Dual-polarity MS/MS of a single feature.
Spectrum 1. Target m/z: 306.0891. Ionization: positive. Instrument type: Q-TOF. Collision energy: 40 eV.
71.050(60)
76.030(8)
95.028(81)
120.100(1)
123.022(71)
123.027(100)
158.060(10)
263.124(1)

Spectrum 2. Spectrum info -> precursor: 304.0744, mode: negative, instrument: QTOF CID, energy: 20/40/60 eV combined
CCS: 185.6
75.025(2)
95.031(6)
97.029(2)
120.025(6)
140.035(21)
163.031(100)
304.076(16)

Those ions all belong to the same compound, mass 305.0818 from 306.0891 as [M+H]+, 305.0817 from 304.0744 as [M-H]-.
{"formula": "C14H12FN3O4", "fragments": "from the [M-H]- precursor, 163.031 C8H4FN2O-; 140.035 C6H6NO3-; 95.031 C6H4F-", "smiles": "O=C(NC1CC(C(=O)O)C1)c1noc(-c2cccc(F)c2)n1"}
